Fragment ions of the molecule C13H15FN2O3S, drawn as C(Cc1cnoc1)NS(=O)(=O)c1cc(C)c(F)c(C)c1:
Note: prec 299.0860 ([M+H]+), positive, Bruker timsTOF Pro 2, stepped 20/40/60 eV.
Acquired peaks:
abundant [>30%]: 123.061 [C8H8F+],187.023 [C8H8FO2S+],112.064 [C5H8N2O+],103.055. less abundant [5-30%]: 77.039,111.056 [C5H7N2O+],151.067,95.061 [C5H7N2+],299.087 [C13H16FN2O3S+],83.061 [C4H7N2+],97.045. low abundance [<5%]: 102.047 [C8H6+],141.072,171.028 [C8H8FOS+],96.045 [C5H6NO+],101.039 [C8H5+],121.046 [C8H6F+].
